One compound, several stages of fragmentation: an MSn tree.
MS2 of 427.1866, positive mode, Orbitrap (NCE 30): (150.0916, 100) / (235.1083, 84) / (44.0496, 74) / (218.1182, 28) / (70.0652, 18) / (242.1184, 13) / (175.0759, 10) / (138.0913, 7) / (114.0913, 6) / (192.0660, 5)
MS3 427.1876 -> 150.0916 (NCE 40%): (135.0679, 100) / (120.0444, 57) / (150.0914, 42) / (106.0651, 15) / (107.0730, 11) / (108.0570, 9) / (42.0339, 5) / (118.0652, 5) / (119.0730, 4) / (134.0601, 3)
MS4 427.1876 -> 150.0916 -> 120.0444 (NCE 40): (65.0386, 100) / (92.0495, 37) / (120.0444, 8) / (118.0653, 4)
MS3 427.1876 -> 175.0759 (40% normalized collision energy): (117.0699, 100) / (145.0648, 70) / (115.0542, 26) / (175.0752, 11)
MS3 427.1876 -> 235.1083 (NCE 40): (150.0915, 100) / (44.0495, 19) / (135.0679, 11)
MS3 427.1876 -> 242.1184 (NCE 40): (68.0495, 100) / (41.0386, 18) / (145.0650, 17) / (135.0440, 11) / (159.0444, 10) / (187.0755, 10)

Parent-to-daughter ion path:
C23H27N2O6+ -(C14H15NO5)-> C9H12NO+ -(C2H6)-> C7H6NO+
C23H27N2O6+ -(C12H16N2O4)-> C11H11O2+
C23H27N2O6+ -(C11H12O3)-> C12H15N2O3+
C23H27N2O6+ -(C8H11NO4)-> C15H16NO2+
1. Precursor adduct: [M+H]+
2. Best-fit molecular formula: C23H26N2O6
3. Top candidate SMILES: COc1ccc(N2CC(CN3CCC(O)(c4ccc5c(c4)OCO5)CC3)OC2=O)cc1
4. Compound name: Panamesine
